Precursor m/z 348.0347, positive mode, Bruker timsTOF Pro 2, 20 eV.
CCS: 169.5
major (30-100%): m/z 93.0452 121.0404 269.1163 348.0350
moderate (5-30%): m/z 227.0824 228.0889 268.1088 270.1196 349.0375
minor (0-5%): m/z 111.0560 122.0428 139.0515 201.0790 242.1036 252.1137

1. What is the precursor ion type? [M+H]+
2. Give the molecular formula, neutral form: C15H14BrN3O2
3. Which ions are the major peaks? 269.1163 C15H15N3O2+; 268.1088 C15H14N3O2+; 121.0404 C6H5N2O+; 93.0452 C5H5N2+
4. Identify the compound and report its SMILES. Cc1cnc(C(=O)N2CC(C)Oc3ccc(Br)cc32)cn1
